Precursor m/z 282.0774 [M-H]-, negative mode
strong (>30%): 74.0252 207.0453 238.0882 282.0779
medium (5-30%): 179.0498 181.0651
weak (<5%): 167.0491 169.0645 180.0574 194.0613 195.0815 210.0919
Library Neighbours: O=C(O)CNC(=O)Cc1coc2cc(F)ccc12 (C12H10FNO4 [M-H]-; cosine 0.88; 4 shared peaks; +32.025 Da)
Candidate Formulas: C16H13NO4 (+0.8 ppm), C11H22ClNOS2 (+5.4 ppm), C10H18ClNO6 (+8.5 ppm); 34 CHNOPSFCl formulas within 10 ppm
Formula: C16H13NO4
Groups: carboxylic acid; amide; benzene ring; furan
Smiles: o1c(CC(=O)NCC(=O)O)cc2c1ccc1ccccc12
Instrument: Bruker timsTOF Pro 2
Collision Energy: stepped 20/40/60 eV
Ccs: 172.3
